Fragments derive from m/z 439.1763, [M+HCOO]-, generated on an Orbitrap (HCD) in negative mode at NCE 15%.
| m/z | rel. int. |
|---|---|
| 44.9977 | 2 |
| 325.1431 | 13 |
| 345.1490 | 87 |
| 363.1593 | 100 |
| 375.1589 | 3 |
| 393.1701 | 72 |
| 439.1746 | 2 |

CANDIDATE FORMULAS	C21H27FO6 (-2.7 ppm), C19H35ClO2S2 (+3.5 ppm), C18H35O3PS2 (+4.0 ppm); 51 CHNOPSFCl formulas within 5 ppm
FORMULA	C21H27FO6
FRAGMENTS	393.1701 C21H26FO6-; 375.1589 C21H24FO5-; 363.1593 C20H24FO5-; 345.1490 C20H22FO4-; 325.1431 C20H21O4-
NAME	triamcinolone
SMILES	C12CC(O)C(O)(C(=O)CO)C1(C)CC(O)C1(F)C2CCC2=CC(=O)C=CC21C
